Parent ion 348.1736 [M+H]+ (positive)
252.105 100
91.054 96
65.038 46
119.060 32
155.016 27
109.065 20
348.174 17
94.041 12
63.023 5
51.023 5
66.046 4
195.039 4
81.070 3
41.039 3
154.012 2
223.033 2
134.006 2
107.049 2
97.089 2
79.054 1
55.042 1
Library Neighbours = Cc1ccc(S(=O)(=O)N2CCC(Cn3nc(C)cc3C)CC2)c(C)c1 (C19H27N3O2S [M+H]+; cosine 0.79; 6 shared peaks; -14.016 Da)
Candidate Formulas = C18H25N3O2S (-1.2 ppm), C12H24F3N3O5 (-1.4 ppm), C12H28Cl2FN5O (+2.4 ppm), C11H25N9S2 (-3.2 ppm), C14H28ClF2NO4 (-3.4 ppm); 26 CHNOPSFCl formulas within 5 ppm
Formula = C18H25N3O2S
Precursor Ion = C18H26N3O2S+
Fragments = 252.105 C13H18NO2S+, 155.016 C7H7O2S+, 119.060 C7H7N2+, 91.054 C7H7+, 65.038 C5H5+
Smiles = CCc1nccn1CC1CCN(S(=O)(=O)c2ccc(C)cc2)CC1
Instrument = Orbitrap ID-X, MSn scans merged into one pseudo-MS2
Collision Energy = merged NCE 20/30/40/45/60
